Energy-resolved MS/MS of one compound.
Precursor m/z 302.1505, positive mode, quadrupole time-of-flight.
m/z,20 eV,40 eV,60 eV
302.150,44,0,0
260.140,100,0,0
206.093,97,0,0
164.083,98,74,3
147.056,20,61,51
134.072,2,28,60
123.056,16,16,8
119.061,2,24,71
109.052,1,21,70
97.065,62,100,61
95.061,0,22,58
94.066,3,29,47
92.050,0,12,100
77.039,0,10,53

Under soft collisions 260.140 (C14H18N3O2+) leads; under hard collisions 92.050 (C6H6N+) leads.
{"adduct": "[M+H]+", "fragments": "260.140 C14H18N3O2+, 206.093 C10H12N3O2+, 164.083 C8H10N3O+, 147.056 C8H7N2O+, 109.052 C6H7NO+, 97.065 C6H9O+, 94.066 C6H8N+, 92.050 C6H6N+", "formula": "C16H19N3O3", "smiles": "C1(C(=O)Nc2ccc(OCc3noc(C)n3)cc2)CC1(C)C"}
